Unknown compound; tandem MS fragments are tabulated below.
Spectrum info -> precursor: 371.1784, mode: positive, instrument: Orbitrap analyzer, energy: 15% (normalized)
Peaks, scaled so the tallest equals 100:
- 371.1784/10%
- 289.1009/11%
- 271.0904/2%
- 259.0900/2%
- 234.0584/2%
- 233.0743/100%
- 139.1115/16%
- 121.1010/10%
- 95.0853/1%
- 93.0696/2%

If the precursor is [M+H]+, then M = 371.1784 - 1.0073 = 370.1711 Da.
34 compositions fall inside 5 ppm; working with C21H26N2O2S (-1.0 ppm; RDBE 10).
Diagnostic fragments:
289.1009 C15H17N2O2S+, loss of C6H10
233.0743 C12H13N2OS+, loss of C9H14O
139.1115 C9H15O+, loss of C12H12N2OS
121.1010 C9H13+, loss of C12H14N2O2S
Rough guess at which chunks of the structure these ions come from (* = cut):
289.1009 *OCCC(*)NC(=O)c1csc(Cc2ccc(C)cc2)n1
233.0743 *NC(=O)c1csc(Cc2ccc(C)cc2)n1
139.1115 *C1CCOC2(CCCC2)C1
Structure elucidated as Cc1ccc(Cc2nc(C(=O)NC3CCOC4(CCCC4)C3)cs2)cc1; its formula is C21H26N2O2S.
A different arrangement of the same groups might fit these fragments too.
